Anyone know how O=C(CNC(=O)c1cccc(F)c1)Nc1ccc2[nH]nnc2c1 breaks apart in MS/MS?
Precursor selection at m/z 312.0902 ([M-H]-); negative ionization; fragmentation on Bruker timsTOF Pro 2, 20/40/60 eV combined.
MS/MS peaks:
104.039 21
105.046 15
131.026 8
133.053 65
134.041 9 C8H5FN-
178.031 45 C9H5FNO2-
312.092 100 C15H11FN5O2-
